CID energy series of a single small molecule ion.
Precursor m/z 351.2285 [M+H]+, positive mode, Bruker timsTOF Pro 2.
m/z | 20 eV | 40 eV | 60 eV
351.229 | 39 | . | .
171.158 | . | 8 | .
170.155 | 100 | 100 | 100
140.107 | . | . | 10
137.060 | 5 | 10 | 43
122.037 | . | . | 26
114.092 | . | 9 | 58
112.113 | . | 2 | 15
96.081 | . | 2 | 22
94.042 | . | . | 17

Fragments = 170.155 C10H20NO+; 140.107 C8H14NO+; 137.060 C8H9O2+; 122.037 C7H6O2+; 114.092 C6H12NO+; 112.113 C7H14N+; 96.081 C6H10N+; 94.042 C6H6O+
Formula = C19H30N2O4
Smiles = COc1ccc(CNC(=O)C(C(C)C)N2CC(C)OC(C)C2)cc1O
